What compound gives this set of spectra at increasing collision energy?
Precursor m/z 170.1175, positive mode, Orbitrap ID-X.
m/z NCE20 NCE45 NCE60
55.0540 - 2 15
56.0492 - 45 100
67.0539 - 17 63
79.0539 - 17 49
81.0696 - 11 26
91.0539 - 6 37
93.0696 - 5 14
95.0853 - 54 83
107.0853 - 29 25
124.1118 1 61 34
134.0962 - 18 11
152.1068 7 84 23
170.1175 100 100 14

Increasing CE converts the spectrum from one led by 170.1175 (C9H16NO2+) to one led by 56.0492 (C3H6N+).
{"adduct": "[M+H]+", "fragments": "152.1068 C9H14NO+, 134.0962 C9H12N+, 124.1118 C8H14N+, 107.0853 C8H11+, 95.0853 C7H11+, 93.0696 C7H9+, 91.0539 C7H7+, 81.0696 C6H9+", "formula": "C9H15NO2", "smiles": "O=C(O)C1C2CCCC1CNC2"}
